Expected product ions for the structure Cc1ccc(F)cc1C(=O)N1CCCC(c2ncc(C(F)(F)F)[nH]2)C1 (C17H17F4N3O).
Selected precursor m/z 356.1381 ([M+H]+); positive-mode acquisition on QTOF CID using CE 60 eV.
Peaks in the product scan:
30-100%: 109.0452 [C7H6F+], 137.0406 [C8H6FO+]
5-30%: 83.0296
CCS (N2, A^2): 176.3
